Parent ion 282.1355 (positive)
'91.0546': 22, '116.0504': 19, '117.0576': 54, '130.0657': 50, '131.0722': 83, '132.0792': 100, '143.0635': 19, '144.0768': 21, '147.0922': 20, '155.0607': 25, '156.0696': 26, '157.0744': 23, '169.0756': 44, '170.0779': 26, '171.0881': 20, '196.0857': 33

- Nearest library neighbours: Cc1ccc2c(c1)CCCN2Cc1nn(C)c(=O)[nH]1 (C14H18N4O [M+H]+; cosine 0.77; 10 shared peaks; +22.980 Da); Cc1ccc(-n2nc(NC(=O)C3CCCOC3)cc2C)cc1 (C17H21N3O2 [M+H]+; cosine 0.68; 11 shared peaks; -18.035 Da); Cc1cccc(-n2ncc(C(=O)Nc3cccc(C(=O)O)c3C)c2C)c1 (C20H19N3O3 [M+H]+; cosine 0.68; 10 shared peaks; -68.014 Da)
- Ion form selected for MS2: [M+H]+
- Uncharged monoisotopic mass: 281.1277
- Give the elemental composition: C15H15N5O
- Precursor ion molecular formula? C15H16N5O+
- Peak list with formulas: 132.0792 C9H10N+, 131.0722 C9H9N+, 130.0657 C9H8N+, 117.0576 C8H7N+, 91.0546 C7H7+
- Compound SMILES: Cc1noc2ncnc(Nc3ccc4c(c3)N(C)CC4)c12
- Compound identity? 1-methyl-N-{3-methyl-[1,2]oxazolo[5,4-d]pyrimidin-4-yl}-2,3-dihydro-1H-indol-6-amine
- Instrument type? Bruker timsTOF Pro 2
- CE: 60 eV
- Collision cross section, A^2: 169.6
